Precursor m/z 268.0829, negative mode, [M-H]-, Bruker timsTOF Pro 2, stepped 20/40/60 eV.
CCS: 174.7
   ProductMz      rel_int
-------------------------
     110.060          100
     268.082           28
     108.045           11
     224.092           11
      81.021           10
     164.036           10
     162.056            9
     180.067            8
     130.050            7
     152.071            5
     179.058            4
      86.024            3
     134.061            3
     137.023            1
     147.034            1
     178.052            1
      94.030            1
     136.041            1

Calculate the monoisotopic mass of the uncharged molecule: 269.0899. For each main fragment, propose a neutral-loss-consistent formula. 224.092 C11H14NO4-, 164.036 C8H6NO3-, 162.056 C9H8NO2-, 110.060 C6H8NO-, 108.045 C6H6NO-. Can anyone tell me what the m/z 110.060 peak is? C6H8NO-. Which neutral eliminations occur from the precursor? CO2 (carbon dioxide) to 224.092. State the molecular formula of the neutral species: C12H15NO6. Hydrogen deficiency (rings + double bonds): 6. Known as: 5-{[(1,4-dioxan-2-yl)formamido]methyl}-2-methylfuran-3-carboxylic acid. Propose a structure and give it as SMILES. Cc1oc(CNC(=O)C2COCCO2)cc1C(=O)O.
